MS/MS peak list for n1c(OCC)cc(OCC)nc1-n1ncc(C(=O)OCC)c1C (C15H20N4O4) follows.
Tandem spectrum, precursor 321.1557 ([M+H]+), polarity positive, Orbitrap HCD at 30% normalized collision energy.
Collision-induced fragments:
(111.019, 103)
(127.050, 62) "C5H7N2O2+"
(139.050, 285) "C6H7N2O2+"
(155.081, 569) "C7H11N2O2+"
(237.062, 217)
(265.093, 949) "C11H13N4O4+"
(293.125, 1000) "C13H17N4O4+"
(321.156, 546) "C15H21N4O4+"
